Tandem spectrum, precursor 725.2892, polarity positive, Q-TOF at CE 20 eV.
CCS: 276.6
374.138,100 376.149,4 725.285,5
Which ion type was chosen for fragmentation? [2M+Na]+
Based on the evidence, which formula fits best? C19H18FN5O
What's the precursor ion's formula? C38H36F2N10NaO2+
What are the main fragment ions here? 374.138 C19H18FN5NaO+
